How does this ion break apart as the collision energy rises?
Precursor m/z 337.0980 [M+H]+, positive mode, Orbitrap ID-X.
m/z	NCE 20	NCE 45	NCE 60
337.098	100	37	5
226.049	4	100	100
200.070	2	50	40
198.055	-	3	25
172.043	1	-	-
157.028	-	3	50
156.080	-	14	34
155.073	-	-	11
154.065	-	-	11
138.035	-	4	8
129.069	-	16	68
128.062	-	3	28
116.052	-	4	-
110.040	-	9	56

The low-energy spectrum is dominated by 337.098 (C19H14FN2O3+), the high-energy spectrum by 226.049 (C13H8NO3+).
Q: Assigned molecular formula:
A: C19H13FN2O3
Q: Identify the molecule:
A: N-(2-FLUOROPHENYL)-1-METHYL-4-OXO-1H,4H-CHROMENO[4,3-B]PYRROLE-2-CARBOXAMIDE
Q: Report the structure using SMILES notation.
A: Cn1c(C(=O)Nc2ccccc2F)cc2c(=O)oc3ccccc3c21
